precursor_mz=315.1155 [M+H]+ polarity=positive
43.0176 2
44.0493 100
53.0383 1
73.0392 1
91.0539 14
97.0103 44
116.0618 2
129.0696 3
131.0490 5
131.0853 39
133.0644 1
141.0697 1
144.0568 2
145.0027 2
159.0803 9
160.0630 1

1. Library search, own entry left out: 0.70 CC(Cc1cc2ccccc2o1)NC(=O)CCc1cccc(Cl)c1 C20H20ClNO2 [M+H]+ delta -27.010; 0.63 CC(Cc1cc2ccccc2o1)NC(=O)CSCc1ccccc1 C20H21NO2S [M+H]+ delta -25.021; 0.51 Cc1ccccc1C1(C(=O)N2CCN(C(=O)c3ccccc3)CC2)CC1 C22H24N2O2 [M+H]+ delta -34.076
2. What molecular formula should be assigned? C17H18N2O2S
3. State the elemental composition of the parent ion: C17H19N2O2S+
4. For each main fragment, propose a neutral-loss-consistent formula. 131.0853 C10H11+; 97.0103 C5H5S+; 44.0493 C2H6N+
5. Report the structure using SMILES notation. o1c(CC(C)NC(=O)NCc2cccs2)cc2ccccc12
6. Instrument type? Orbitrap ID-X
7. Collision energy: NCE 60%
